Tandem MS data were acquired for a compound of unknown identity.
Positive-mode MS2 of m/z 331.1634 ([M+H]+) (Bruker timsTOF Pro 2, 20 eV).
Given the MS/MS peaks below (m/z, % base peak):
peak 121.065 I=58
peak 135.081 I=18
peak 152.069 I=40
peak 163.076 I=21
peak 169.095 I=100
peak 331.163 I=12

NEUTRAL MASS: 330.1555
FRAGMENTS: 169.095 C6H12F3N2+, 163.076 C10H11O2+, 152.069 C6H9F3N+, 135.081 C9H11O+, 121.065 C8H9O+
FORMULA: C16H21F3N2O2
SMILES: C1(C(F)(F)F)CCC(N)CN1C(=O)CCc1ccccc1OC
